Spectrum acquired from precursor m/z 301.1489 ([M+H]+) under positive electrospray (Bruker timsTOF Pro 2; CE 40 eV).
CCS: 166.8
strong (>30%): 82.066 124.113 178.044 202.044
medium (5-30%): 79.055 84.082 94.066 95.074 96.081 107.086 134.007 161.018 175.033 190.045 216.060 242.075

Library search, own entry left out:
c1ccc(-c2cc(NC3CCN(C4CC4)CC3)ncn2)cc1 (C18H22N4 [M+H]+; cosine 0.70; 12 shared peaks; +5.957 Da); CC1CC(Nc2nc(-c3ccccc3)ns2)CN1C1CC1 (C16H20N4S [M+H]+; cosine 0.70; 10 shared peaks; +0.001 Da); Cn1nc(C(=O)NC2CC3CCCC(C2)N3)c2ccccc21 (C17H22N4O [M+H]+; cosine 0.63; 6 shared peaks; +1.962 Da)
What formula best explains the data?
C16H20N4S
Assign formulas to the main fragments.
216.060 C11H10N3S+, 202.044 C10H8N3S+, 190.045 C9H8N3S+, 178.044 C8H8N3S+, 161.018 C8H5N2S+, 124.113 C8H14N+, 94.066 C6H8N+, 82.066 C5H8N+
Identify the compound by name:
N-(1-cyclopropyl-5-methylpyrrolidin-3-yl)-6-(thiophen-2-yl)pyrazin-2-amine
Structure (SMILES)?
CC1CC(Nc2cncc(-c3cccs3)n2)CN1C1CC1
